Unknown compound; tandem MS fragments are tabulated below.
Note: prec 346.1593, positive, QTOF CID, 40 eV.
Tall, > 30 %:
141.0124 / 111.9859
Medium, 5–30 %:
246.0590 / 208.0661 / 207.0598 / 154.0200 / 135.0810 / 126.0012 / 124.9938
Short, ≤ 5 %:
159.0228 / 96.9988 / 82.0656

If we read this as [M+H]+, the neutral should be 346.1593 - 1.0073 = 345.1520 Da.
Neutral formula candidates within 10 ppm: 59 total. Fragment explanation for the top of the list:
C15H24FN3O3S -0.6 ppm, 91%
C18H23N3O2S +2.7 ppm, 100%
C10H28ClN7S2 -4.6 ppm, 86%
C13H24ClN7S +5.2 ppm, 100%
C15H27N3O2S2 -7.1 ppm, 88%
Fragments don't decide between C18H23N3O2S and C13H24ClN7S here. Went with C18H23N3O2S (+2.7 ppm, RDBE 9).
Annotated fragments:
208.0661 C10H12N2OS+, loss of C8H12NO
207.0598 C10H11N2OS+, loss of C8H13NO
154.0200 C6H6N2OS+, loss of C12H18NO
141.0124 C5H5N2OS+, loss of C13H19NO
135.0810 C9H11O+, loss of C9H13N3OS
126.0012 C5H4NOS+, loss of C13H20N2O
124.9938 C5H3NOS+, loss of C13H21N2O
111.9859 C4H2NOS+, loss of C14H22N2O
96.9988 C4H3NS+, loss of C14H21N2O2
For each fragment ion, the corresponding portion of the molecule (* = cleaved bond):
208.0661 *Cc1nc(C(=O)N2CCC(*)CC2)cs1
207.0598 *Cc1nc(C(=O)N2CCC(*)CC2)cs1
141.0124 *C(=O)c1csc(CN)n1
135.0810 *C(*)Oc1c(C)cccc1C
The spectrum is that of 1-{4-[4-(2,6-dimethylphenoxy)piperidine-1-carbonyl]-1,3-thiazol-2-yl}methanamine, C18H23N3O2S, SMILES Cc1cccc(C)c1OC1CCN(C(=O)c2csc(CN)n2)CC1.
